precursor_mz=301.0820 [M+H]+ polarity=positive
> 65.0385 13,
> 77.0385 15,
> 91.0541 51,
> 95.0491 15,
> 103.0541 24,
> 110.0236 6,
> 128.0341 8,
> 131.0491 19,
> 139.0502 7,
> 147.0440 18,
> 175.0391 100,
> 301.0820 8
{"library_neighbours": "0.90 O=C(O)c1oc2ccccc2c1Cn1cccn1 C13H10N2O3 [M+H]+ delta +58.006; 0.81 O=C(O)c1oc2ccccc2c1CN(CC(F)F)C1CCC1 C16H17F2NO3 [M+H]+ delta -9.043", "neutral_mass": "300.0746", "formula": "C15H12N2O5", "diagnostic_ions": "77.0385 = phenyl", "rdbe": "11", "groups": "carboxylic acid, amide, benzene ring, furan", "smiles": "Cc1ocnc1C(=O)NCc1c(C(=O)O)oc2ccccc12", "instrument": "Orbitrap ID-X, MSn scans merged into one pseudo-MS2", "collision_energy": "merged NCE 15/20/40/60"}
